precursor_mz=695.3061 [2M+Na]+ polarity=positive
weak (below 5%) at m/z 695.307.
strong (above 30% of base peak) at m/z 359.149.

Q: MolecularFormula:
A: C19H20N4O2
Q: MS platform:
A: Bruker timsTOF Pro 2
Q: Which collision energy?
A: 20 eV
Q: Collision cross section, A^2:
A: 267.8
